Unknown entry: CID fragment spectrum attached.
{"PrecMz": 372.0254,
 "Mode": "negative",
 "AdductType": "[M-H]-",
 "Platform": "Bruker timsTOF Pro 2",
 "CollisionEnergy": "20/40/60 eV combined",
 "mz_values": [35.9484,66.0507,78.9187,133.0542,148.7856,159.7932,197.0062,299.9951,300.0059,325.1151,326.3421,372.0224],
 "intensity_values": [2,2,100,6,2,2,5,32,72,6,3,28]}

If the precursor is [M-H]-, then M = 372.0254 + 1.0073 = 373.0327 Da.
Elemental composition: C15H17BrFNO4, +0.5 ppm, RDBE 7.
Fragment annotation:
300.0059 C12H12BrFNO2-, loss of C3H4O2
78.9187 Br-, loss of C15H16FNO4; bromide
Fragment-to-structure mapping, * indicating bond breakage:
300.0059 *N(CC1CCCO1)C(=O)c1cc(F)cc(Br)c1
Pretty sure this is O=C(O)CCN(CC1CCCO1)C(=O)c1cc(F)cc(Br)c1 - formula checks out as C15H17BrFNO4.
